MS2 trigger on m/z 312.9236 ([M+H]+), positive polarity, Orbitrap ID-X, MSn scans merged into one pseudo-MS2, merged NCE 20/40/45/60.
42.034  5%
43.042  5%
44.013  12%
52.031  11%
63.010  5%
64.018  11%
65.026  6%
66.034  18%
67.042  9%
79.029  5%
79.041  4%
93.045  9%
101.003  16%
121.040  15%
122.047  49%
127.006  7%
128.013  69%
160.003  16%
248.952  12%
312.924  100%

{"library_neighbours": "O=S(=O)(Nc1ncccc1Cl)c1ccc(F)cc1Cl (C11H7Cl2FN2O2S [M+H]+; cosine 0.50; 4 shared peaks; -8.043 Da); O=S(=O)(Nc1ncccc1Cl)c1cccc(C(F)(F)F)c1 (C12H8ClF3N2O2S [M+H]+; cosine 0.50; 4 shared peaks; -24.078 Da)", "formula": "C7H6ClIN2O2", "groups": "ester; methoxy; pyridine; aryl chloride", "smiles": "COC(=O)c1cc(N)nc(Cl)c1I"}
